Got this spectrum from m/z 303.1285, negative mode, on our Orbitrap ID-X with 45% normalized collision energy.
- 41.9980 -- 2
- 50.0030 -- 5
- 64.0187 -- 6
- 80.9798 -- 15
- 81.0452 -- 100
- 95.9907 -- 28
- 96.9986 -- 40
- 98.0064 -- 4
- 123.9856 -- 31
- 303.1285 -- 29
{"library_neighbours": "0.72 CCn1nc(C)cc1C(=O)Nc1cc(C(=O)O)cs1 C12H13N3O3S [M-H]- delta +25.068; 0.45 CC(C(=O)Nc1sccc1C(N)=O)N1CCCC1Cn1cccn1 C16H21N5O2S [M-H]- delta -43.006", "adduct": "[M-H]-", "formula": "C15H20N4OS", "precursor_ion": "C15H19N4OS-", "groups": "urea; piperidine; thiophene; imidazole", "smiles": "Cc1nccn1CC1CCN(C(=O)Nc2cccs2)CC1"}
